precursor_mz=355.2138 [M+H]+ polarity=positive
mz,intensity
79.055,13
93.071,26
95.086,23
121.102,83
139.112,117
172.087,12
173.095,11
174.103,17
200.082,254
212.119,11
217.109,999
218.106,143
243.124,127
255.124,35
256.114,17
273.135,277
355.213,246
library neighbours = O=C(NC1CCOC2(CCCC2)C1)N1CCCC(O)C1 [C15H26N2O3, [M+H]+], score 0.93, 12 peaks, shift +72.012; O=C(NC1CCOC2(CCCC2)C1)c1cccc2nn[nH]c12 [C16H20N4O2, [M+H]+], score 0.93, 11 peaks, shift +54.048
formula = C20H26N4O2
smiles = Cn1cc(Nc2cccc(C(=O)NC3CCOC4(CCCC4)C3)c2)cn1
instrument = Bruker timsTOF Pro 2
collision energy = 20 eV
ccs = 192.4
